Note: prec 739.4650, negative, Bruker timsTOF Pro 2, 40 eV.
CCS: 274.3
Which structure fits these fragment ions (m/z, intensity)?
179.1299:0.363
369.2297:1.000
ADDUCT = [2M-H]-
NEUTRAL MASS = 370.2369
FORMULA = C21H30N4O2
SMILES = CCc1nc(C2CCN(C(=O)Cc3ccc(OCC(C)C)cc3)CC2)n[nH]1
